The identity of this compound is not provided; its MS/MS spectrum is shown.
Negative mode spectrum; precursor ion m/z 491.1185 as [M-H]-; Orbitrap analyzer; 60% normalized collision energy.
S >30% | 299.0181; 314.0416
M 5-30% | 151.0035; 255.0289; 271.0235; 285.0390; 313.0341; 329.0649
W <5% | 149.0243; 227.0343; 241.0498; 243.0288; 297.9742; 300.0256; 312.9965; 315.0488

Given [M-H]-, one obtains M = 491.1185 + 1.0073 = 492.1258 Da.
Searched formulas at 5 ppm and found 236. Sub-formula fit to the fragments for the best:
C20H16N10O6 +0.7 ppm, 98%
C24H25FO8S +0.7 ppm, 100%
C23H24O12 -2.0 ppm, 100%
Coverage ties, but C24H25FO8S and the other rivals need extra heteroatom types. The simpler C23H24O12 is right (-2.0 ppm; RDBE 12).
Fragments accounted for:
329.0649 C17H13O7-, loss of an anhydrohexose (C6H10O5)
314.0416 C16H10O7-, loss of C7H13O5
313.0341 C16H9O7-, loss of C7H14O5
285.0390 C15H9O6-, loss of C8H14O6
271.0235 C14H7O6-, loss of C9H16O6
243.0288 C13H7O5-, loss of C10H16O7
151.0035 C7H3O4-, loss of C16H20O8; flavonoid A-ring RDA ion (1,3A-)
Structural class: Flavonoid glycosides
So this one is Tricin 5-glucoside, C23H24O12, with SMILES COc1cc(-c2cc(=O)c3c(OC4OC(CO)C(O)C(O)C4O)cc(O)cc3o2)cc(OC)c1O.
WARNING: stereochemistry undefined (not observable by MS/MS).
